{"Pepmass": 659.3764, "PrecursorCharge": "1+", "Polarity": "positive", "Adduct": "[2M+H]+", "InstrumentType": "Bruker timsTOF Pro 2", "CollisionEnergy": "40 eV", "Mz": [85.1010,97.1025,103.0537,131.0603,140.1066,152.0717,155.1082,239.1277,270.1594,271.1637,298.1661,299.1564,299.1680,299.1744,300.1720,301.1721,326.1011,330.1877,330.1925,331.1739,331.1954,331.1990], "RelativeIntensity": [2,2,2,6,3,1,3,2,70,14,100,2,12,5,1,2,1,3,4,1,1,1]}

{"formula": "C17H23N5O2", "fragments": "330.1925 C17H24N5O2+, 298.1661 C16H20N5O+, 140.1066 C8H14NO+", "rdbe": "9", "smiles": "COC1CCC(CC(=O)NCc2ccc(-c3nnn[nH]3)cc2)CC1"}
